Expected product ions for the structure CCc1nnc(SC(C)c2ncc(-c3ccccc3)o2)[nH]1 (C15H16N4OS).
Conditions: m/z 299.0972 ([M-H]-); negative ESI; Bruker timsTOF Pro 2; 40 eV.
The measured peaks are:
# m/z (Th), Relative, label
96.0561, 3, C4H6N3-
99.0149, 44, C4H5NS-
127.0209, 100, 
128.0288, 17, C4H6N3S-
CCS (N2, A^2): 171.6
